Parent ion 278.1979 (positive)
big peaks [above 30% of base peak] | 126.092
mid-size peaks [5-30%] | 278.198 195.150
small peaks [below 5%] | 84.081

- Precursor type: [M+H]+
- What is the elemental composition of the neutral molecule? C14H23N5O
- Molecular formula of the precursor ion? C14H24N5O+
- Neutral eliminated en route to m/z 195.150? C3H5N3
- What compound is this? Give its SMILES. CC(=O)N(CC1CCCN1Cc1ncnn1C)C1CC1
- MS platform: Bruker timsTOF Pro 2
- Energy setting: 20 eV
- Collision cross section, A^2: 159.7
